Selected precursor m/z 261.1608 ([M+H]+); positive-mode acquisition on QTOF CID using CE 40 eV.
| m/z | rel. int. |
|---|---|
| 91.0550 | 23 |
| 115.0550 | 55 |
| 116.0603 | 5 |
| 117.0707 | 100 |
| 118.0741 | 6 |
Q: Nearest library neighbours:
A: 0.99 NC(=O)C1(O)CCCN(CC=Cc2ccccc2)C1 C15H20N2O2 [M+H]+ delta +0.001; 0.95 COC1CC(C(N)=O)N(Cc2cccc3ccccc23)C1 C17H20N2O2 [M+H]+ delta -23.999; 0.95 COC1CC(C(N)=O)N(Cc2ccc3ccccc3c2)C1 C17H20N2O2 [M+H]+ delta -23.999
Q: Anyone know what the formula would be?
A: C15H20N2O2
Q: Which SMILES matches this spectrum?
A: CC1OCCN(CC=Cc2ccccc2)C1C(N)=O
